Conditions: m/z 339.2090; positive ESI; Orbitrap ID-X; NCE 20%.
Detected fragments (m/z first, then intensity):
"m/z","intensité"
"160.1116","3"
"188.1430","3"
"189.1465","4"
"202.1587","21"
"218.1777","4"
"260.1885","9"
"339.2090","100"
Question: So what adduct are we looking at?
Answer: [M+H]+
Question: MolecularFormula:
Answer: C18H30N2O2S
Question: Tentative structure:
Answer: CCCN1CCCc2cc(CCNS(=O)(=O)CC(C)C)ccc21
